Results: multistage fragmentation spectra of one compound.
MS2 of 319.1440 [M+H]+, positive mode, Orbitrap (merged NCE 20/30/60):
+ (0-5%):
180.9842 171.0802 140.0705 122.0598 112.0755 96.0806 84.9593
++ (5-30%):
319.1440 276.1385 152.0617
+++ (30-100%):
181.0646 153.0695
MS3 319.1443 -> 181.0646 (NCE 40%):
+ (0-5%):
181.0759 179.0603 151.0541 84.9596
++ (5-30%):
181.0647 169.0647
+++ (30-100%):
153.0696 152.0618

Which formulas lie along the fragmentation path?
C20H19N2O2+ -(C7H10N2O)-> C13H9O+
Elemental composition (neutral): C20H18N2O2. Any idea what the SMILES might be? O=C(Nc1onc2c1CCCC2)c1ccc(-c2ccccc2)cc1.
